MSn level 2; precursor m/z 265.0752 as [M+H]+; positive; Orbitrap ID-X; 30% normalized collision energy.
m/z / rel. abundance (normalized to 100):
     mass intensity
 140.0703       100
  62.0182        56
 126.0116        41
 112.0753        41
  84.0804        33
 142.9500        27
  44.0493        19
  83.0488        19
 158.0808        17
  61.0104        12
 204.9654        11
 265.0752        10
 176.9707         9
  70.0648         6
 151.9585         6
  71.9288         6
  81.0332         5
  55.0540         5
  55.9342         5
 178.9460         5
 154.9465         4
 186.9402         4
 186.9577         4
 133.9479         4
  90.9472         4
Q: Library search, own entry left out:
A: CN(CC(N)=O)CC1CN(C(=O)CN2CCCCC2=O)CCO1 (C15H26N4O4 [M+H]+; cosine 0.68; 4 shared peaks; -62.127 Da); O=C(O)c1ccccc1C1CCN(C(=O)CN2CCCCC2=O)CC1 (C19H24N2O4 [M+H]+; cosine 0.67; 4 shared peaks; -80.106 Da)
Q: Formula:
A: C11H12N4O2S
Q: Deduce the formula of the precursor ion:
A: C11H13N4O2S+
Q: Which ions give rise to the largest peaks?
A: 126.0116 C4H4N3S+, 112.0753 C6H10NO+, 84.0804 C5H10N+, 83.0488 C5H7O+, 44.0493 C2H6N+
Q: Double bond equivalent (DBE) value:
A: 8
Q: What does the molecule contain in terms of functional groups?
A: lactam
Q: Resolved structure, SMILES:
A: CN1CCCC(c2nc(-c3ccsn3)no2)C1=O
